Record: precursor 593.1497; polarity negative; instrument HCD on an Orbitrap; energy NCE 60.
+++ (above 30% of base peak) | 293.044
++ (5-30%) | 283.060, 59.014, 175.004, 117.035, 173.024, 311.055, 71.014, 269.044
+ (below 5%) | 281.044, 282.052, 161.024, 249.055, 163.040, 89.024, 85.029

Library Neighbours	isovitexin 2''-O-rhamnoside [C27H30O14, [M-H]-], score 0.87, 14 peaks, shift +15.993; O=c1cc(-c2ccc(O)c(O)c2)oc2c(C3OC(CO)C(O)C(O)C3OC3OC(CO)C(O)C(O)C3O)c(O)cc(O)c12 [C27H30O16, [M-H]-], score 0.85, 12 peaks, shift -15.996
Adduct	[M-H]-
Formula	C27H30O15
Fragments	311.055 C17H11O6-; 293.044 C17H9O5-; 283.060 C16H11O5-; 269.044 C15H9O5-; 175.004 C9H3O4-; 173.024 C10H5O3-; 71.014 C3H3O2-; 59.014 C2H3O2-
Diagnostic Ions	59.014 = acetate or sugar cross-ring ion
Class	Phenylpropanoids and polyketides > Flavonoids > Flavonoid glycosides
Np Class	Shikimates and Phenylpropanoids / Flavonoids
Smiles	O=c1cc(-c2ccc(O)cc2)oc2c(C3OC(CO)C(O)C(O)C3OC3OC(CO)C(O)C(O)C3O)c(O)cc(O)c12
Reported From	Cannabis sativa, Trollius ledebouri, Adonis aleppica
